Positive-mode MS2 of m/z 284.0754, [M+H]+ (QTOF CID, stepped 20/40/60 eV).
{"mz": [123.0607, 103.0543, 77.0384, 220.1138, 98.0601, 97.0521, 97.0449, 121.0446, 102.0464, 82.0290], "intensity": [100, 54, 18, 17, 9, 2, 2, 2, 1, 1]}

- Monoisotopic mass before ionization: 283.0678
- Can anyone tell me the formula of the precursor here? C13H15FNO3S+
- Assign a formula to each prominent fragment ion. 123.0607 C8H8F+, 103.0543 C8H7+, 98.0601 C5H8NO+, 77.0384 C6H5+
- What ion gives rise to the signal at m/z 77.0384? C6H5+
- Lost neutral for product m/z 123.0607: C5H7NO3S
- Informative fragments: 77.0384 = phenyl
- Anyone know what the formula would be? C13H14FNO3S
- Compute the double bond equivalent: 7
- Present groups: benzene ring; aryl fluoride
- Which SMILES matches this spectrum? Cc1cc(CS(=O)(=O)C(C)c2ccc(F)cc2)on1
